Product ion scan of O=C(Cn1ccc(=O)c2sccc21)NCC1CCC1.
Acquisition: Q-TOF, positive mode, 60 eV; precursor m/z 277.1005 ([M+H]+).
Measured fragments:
80.0501, Intensität 60 / 92.0500, Intensität 32 /
97.0111, Intensität 46 / 110.0088, Intensität 28 /
124.0212, Intensität 41 / 136.0228, Intensität 270 /
152.0171, Intensität 999 / 164.0171, Intensität 163 /
165.0245, Intensität 151
CCS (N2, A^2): 166.2
